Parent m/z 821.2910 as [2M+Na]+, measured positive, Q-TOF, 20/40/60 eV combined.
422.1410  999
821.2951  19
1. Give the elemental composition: C20H19F2N5O2
2. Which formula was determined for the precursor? C40H38F4N10NaO4+
